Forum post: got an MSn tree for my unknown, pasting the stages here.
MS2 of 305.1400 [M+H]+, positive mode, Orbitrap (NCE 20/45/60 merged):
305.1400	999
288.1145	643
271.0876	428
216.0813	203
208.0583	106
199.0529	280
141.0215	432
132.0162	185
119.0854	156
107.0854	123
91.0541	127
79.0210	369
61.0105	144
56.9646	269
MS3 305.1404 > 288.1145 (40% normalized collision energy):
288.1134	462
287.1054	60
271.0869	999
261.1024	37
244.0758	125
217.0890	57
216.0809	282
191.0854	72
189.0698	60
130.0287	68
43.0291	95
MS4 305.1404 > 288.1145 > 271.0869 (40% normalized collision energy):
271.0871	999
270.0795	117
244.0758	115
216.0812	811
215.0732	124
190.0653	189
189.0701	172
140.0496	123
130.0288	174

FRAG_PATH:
C18H17N4O+ -(H3N)-> C18H14N3O+ -(H3N)-> C18H11N2O+
- Elemental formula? C18H16N4O
- What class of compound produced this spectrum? Diphenylfurans
- SMILES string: N=C(N)c1ccc(-c2ccc(-c3ccc(C(=N)N)cc3)o2)cc1
- Identify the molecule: Furamidine
